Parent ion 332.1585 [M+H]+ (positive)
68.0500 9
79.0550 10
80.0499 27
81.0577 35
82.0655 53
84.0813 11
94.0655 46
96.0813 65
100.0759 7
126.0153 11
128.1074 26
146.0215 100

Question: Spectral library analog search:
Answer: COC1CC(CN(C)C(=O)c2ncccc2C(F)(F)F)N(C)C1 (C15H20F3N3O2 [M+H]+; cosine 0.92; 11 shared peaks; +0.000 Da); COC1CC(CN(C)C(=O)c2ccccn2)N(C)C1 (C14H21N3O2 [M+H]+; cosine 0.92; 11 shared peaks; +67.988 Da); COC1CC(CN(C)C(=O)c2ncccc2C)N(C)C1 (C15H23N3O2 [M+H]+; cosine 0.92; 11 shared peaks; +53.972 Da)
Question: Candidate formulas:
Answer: C15H20F3N3O2 (+1.4 ppm), C13H25N5OS2 (+3.5 ppm), C11H27FN3O3PS (+5.3 ppm), C9H23ClFN7O3 (-6.9 ppm); 43 CHNOPSFCl formulas within 10 ppm
Question: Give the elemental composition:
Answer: C15H20F3N3O2
Question: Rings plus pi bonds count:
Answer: 6
Question: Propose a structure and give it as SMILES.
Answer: COC1CC(CN(C)C(=O)c2ccc(C(F)(F)F)cn2)N(C)C1
Question: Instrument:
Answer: Bruker timsTOF Pro 2
Question: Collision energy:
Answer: 60 eV
Question: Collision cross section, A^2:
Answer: 172.3
